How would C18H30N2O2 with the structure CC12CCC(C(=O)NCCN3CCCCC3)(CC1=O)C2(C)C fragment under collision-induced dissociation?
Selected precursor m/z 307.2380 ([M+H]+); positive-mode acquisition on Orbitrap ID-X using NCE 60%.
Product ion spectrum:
s above 30% of base peak: 222.1488; 194.1537; 137.0707 | m 5-30%: 138.0910; 123.1166; 112.1118; 112.0754; 86.0961
